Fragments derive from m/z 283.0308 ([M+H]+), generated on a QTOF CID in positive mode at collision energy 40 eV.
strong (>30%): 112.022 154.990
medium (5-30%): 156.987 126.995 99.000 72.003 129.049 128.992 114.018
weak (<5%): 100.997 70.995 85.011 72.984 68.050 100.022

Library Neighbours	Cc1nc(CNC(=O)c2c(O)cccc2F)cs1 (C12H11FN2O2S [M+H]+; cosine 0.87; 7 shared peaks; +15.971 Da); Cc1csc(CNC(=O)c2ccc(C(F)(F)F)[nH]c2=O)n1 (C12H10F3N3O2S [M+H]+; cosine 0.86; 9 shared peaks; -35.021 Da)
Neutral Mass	282.0230
Candidate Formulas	C7H14ClF2O5P (-0.1 ppm), C7H14ClF3N2S2 (-1.3 ppm), C12H11ClN2O2S (+1.9 ppm), C6H6F3N6O2P (-2.4 ppm), C8H11ClN2O7 (-6.9 ppm); 59 CHNOPSFCl formulas within 10 ppm
Formula	C12H11ClN2O2S
Fragments	154.990 C7H4ClO2+, 129.049 C5H9N2S+, 126.995 C6H4ClO+, 112.022 C5H6NS+, 99.000 C5H4Cl+
Name	5-chloro-2-hydroxy-N-[(4-methyl-1,3-thiazol-2-yl)methyl]benzamide
Smiles	Cc1csc(CNC(=O)c2cc(Cl)ccc2O)n1
